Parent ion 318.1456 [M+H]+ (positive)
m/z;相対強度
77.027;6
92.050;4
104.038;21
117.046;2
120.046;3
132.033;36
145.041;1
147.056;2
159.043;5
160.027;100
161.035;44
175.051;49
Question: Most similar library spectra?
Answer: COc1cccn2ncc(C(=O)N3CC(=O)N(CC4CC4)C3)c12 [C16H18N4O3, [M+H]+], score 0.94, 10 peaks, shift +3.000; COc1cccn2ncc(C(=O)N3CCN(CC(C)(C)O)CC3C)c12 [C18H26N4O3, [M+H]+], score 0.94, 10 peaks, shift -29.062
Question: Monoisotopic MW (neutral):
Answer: 317.1376
Question: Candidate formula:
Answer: C16H19N3O4
Question: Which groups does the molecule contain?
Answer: amide, methoxy, pyridine, morpholine, pyrazole
Question: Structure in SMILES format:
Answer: COc1cccn2ncc(C(=O)N3CCOCC34CCOC4)c12
Question: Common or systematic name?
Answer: 6-{4-methoxypyrazolo[1,5-a]pyridine-3-carbonyl}-2,9-dioxa-6-azaspiro[4.5]decane
Question: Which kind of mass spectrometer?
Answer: Bruker timsTOF Pro 2
Question: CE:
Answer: 60 eV
Question: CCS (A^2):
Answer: 167.8
